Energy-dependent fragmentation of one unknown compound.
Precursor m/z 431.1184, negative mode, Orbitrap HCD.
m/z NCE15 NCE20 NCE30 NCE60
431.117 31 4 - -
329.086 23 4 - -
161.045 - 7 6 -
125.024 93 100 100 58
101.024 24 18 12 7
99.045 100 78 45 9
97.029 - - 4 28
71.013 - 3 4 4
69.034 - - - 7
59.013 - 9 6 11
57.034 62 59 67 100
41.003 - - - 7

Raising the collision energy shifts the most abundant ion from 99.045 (C5H7O2-) to 57.034 (C3H5O-).
Question: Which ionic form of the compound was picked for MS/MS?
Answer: [M-H]-
Question: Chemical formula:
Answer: C18H24O12
Question: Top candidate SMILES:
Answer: O=C(O)CC(C)(O)CC(=O)OCC1OC(Oc2c(C)occc2=O)C(O)C(O)C1O
Question: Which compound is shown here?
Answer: Licoagroside B
